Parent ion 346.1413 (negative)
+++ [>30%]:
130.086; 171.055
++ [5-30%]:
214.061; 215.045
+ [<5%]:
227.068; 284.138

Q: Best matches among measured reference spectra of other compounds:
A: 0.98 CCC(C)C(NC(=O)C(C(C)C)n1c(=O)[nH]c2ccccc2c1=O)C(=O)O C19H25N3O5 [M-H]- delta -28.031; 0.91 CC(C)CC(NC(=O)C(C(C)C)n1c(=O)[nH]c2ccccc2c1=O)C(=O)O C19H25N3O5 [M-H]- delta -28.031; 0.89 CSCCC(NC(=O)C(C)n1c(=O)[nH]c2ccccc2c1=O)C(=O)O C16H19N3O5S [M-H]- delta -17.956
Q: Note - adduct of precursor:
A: [M-H]-
Q: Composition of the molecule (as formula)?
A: C17H21N3O5
Q: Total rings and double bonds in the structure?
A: 9
Q: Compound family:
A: Organic acids and derivatives > Carboxylic acids and derivatives
Q: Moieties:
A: carboxylic acid, amide, benzene ring, pyrimidine
Q: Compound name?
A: EiM07-17663
Q: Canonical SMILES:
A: CCC(C)C(NC(=O)C(C)n1c(=O)[nH]c2ccccc2c1=O)C(=O)O
Q: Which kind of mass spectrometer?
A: Orbitrap ID-X
Q: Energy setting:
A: NCE 30
